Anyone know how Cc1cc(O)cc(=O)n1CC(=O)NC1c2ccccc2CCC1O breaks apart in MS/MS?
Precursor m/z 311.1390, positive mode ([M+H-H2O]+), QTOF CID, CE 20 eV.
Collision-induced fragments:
• 139.0611 — 245,
• 146.0969 — 470,
• 165.0659 — 326,
• 166.0511 — 937,
• 311.1396 — 999
